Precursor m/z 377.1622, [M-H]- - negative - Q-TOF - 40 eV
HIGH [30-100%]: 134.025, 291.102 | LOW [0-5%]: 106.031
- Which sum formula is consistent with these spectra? C21H22N4O3
- Molecular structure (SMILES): Cc1nc2ccc(C(=O)Nc3ccc(OCC(=O)N(C)C)cc3)cc2nc1C
